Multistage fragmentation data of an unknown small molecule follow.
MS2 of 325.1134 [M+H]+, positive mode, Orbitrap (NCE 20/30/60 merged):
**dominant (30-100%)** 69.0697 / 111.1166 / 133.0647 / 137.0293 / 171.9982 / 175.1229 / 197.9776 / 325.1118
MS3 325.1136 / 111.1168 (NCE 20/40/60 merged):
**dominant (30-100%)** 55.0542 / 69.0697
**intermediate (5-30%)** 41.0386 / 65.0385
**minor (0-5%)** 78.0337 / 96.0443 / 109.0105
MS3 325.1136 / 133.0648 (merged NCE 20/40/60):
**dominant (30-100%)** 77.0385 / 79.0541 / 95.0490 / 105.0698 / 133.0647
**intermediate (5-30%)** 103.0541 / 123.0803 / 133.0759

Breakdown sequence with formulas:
C16H22ClN2OS+, minus C8H7ClN2OS gives C8H15+
formula	C16H21ClN2OS
smiles	CC1CCCC(NC(=O)c2cc3sc(Cl)cc3n2C)C1C
